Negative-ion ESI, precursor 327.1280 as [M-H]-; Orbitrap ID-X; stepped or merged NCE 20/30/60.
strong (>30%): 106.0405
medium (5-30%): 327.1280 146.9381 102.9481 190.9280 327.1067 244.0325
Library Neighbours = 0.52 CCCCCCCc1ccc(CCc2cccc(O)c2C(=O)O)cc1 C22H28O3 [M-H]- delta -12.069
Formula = C17H20N4OS
Smiles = O=C(NCCn1ccn2nccc12)C1(c2cccs2)CCCC1
